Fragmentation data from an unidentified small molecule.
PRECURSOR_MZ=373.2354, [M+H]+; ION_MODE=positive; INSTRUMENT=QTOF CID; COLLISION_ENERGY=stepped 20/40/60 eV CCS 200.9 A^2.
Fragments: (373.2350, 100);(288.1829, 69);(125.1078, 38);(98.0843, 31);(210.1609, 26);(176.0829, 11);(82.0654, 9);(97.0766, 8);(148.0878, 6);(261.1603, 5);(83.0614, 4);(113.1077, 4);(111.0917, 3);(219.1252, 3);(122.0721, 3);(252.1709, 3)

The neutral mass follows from [M+H]+ as 373.2354 - 1.0073 = 372.2281 Da.
formula_candidates=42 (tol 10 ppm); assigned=C19H28N6O2; error=+2.0 ppm; rdbe=9
Observed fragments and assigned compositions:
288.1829 C15H22N5O+, loss of C4H7NO
210.1609 C11H20N3O+, loss of C8H9N3O
176.0829 C9H10N3O+, loss of C10H19N3O
125.1078 C7H13N2+, loss of C12H16N4O2
98.0843 C5H10N2+, loss of C14H19N4O2
Candidate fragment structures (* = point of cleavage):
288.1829 *C(C)N1CCN(Cc2cc(-c3cnn(C)c3C)no2)CC1
210.1609 *CN1CCN(C(C)C(=O)NC2CC2)CC1
176.0829 *Cc1cc(-c2cnn(C)c2C)no1
125.1078 *CN1CCN(C(*)C)CC1
Structure: Cc1c(-c2cc(CN3CCN(C(C)C(=O)NC4CC4)CC3)on2)cnn1C (C19H28N6O2).
